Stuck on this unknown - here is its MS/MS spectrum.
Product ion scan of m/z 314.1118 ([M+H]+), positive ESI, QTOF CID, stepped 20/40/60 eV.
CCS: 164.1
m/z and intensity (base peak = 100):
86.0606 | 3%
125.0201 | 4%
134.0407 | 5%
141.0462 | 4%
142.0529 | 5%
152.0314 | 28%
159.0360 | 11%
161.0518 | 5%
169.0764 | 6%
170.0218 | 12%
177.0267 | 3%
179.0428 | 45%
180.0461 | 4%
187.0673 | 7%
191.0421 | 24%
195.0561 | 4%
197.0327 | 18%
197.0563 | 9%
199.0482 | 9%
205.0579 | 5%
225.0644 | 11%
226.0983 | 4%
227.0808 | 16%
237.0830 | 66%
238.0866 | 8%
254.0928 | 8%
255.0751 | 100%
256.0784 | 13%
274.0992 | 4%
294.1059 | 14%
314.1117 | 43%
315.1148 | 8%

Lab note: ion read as [M+H]+, so M = 314.1118 - 1.0073 = 313.1045 Da.
Candidates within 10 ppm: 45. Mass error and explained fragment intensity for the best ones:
C10H24N3O2PS2 -0.7 ppm, 86%
C9H20FN5O2S2 +0.9 ppm, 84%
C14H14F3N3O2 +2.3 ppm, 88%
Result: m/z 294.1059 explained (C14H14F2N3O2+, C14H14F3N3O2); not explained (C10H24N3O2PS2).
C14H14F3N3O2 accounts for the largest share of fragment intensity and is selected (+2.3 ppm, RDBE 8).
Identify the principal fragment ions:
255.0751 C12H10F3N2O+, loss of C2H5NO
237.0830 C12H11F2N2O+, loss of C2H4FNO
227.0808 C13H11N2O2+, loss of CH4F3N
197.0327 C9H4F3N2+, loss of C5H11NO2
191.0421 C10H5F2N2+, loss of C4H10FNO2
Best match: C(#N)c1cc(N2CCOC(C(=O)NC)C2)ccc1C(F)(F)F [C14H14F3N3O2]
Stereochemistry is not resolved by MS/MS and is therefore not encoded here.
